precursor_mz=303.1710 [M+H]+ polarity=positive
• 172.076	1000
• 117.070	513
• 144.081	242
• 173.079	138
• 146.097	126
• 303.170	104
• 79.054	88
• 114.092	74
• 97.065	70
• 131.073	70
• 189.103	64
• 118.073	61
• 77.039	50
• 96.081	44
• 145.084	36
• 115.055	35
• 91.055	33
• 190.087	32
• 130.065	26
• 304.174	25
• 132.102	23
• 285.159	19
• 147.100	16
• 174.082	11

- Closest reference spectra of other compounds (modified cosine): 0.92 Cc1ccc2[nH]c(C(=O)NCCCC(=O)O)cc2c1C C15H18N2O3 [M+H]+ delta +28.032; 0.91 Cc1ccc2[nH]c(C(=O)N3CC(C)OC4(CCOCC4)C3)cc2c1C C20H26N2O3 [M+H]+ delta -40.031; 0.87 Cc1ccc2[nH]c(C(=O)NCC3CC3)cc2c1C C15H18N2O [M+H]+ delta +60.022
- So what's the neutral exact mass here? 302.1630
- Proposed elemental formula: C17H22N2O3
- The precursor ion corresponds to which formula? C17H23N2O3+
- Rings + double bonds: 8
- Write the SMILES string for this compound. Cc1ccc2[nH]c(C(=O)NC3CC(CO)(CO)C3)cc2c1C
- MS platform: Bruker timsTOF Pro 2
- Collision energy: 20/40/60 eV combined
- CCS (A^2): 178.7
